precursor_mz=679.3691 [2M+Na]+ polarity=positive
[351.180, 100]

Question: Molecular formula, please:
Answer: C18H24N4O2
Question: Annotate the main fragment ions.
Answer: 351.180 C18H24N4NaO2+
Question: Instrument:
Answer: Bruker timsTOF Pro 2
Question: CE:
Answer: 60 eV
Question: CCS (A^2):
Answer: 266.9
